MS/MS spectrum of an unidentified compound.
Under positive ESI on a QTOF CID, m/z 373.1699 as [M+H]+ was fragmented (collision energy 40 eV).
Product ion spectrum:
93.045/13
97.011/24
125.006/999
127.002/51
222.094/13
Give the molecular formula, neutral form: C19H24N4O2S. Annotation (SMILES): CC(=O)N(Cc1cncnc1)C1CCCN(C(=O)c2sccc2C)CC1.
